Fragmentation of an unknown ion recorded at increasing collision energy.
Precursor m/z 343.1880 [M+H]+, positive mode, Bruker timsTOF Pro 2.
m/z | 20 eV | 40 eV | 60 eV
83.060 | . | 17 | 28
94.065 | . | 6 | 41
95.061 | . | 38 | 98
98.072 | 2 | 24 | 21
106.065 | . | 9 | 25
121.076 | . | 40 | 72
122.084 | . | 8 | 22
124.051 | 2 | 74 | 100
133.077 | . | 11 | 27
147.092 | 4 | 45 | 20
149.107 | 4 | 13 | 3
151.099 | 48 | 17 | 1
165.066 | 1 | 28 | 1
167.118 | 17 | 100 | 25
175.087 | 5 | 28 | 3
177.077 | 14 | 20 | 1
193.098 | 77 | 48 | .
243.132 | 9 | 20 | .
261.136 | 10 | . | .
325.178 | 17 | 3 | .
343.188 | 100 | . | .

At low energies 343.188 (C17H23N6O2+) dominates the spectrum; 124.051 (C5H6N3O+) does so at high energies.
Question: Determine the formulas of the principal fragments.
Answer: 325.178 C17H21N6O+; 193.098 C10H13N2O2+; 177.077 C8H9N4O+; 175.087 C10H11N2O+; 167.118 C9H15N2O+; 165.066 C8H9N2O2+; 151.099 C7H11N4+; 149.107 C9H13N2+
Question: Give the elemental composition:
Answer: C17H22N6O2
Question: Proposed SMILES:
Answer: Cc1cc(NC(=O)C2CCCOC2c2ccnn2C)nn1CCC#N
